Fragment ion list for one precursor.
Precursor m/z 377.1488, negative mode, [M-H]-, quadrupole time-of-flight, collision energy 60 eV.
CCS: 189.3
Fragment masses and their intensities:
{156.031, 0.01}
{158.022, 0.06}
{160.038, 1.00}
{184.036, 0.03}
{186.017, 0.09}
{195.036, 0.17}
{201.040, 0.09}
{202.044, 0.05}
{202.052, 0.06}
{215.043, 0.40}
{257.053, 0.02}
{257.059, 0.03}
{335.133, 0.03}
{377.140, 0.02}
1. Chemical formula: C20H21F3N2O2
2. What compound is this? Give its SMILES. CC(=O)Nc1cc(C(=O)NCC(C)(C)c2ccccc2)cc(C(F)(F)F)c1
